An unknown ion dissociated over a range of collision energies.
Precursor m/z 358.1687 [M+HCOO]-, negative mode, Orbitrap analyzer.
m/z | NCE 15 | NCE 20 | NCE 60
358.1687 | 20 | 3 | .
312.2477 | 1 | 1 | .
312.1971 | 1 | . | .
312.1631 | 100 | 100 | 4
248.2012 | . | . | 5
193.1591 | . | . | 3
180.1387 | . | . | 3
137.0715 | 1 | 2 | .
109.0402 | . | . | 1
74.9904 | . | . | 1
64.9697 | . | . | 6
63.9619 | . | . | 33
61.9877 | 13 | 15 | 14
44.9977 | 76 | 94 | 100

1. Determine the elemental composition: C16H27NO3S
2. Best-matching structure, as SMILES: O=C(NC1CCS(=O)(=O)CC1)C1CCC2CCCCC2C1
